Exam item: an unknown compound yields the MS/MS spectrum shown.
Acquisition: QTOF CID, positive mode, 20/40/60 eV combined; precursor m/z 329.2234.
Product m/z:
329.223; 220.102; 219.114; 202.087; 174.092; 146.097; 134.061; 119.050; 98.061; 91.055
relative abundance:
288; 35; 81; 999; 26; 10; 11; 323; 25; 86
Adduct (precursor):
[M+H]+
State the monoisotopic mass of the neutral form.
328.2151
Report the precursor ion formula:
C20H29N2O2+
Major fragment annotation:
220.102 C15H12N2+; 219.114 C12H15N2O2+; 202.087 C12H12NO2+; 119.050 C8H7O+; 91.055 C7H7+
m/z 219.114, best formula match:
C12H15N2O2+
Which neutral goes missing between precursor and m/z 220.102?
C5H17O2
Diagnostic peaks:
91.055 = benzyl/tropylium
Formula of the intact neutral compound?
C20H28N2O2
rdbe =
8
List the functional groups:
amide, lactam, benzene ring
Connectivity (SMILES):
CCCC1(CNC(=O)c2cccc(CN3CCCC3=O)c2)CCC1
